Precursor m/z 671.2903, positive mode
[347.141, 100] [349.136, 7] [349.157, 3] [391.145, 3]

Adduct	[2M+Na]+
Formula	C16H24N2O3S
Instrument	Bruker timsTOF Pro 2
Collision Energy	20 eV
Ccs	257.3
